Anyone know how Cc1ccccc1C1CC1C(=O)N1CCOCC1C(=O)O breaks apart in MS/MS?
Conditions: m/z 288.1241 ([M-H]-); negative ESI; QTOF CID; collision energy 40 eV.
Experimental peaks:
m/z 115.0562 ... 10; 131.0871 ... 36; 175.0757 ... 100.
CCS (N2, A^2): 180.9
